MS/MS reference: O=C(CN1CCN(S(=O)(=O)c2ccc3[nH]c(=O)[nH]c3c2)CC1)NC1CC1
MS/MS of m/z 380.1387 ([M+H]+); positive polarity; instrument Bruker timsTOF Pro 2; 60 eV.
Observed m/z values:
(68.0495,10%) [C4H6N+]  (70.0653,20%) [C4H8N+]  (82.0522,8%) [C4H6N2+]  (83.0606,12%) [C4H7N2+]  (84.0679,5%) [C4H8N2+]  (97.0762,55%) [C5H9N2+]  (99.0920,50%) [C5H11N2+]  (105.0450,29%) [C6H5N2+]  (133.0400,100%) [C7H5N2O+]  (147.0557,22%)  (149.0349,28%)  (295.0865,3%) [C12H15N4O3S+]
CCS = 197.7
